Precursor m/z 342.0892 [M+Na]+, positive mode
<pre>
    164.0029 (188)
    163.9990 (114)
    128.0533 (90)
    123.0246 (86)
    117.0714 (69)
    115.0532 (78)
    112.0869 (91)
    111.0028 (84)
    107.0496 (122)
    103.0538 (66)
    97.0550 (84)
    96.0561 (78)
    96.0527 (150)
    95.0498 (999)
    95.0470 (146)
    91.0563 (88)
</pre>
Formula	C15H17N3O3S
Fragments	164.0029 C7H4N2OS+; 111.0028 C4H3N2S+; 107.0496 C7H7O+; 95.0498 C6H7O+
Groups	amide; furan; thiazole
Smiles	CC(=O)Nc1nc(C(=O)N(Cc2ccc(C)o2)C2CC2)cs1
Instrument	Bruker timsTOF Pro 2
Collision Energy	60 eV
Ccs	180.0
